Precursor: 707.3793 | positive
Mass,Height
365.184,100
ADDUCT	[2M+Na]+
FORMULA	C20H26N2O3
INSTRUMENT	Bruker timsTOF Pro 2
COLLISION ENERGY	40 eV
CCS	268.2
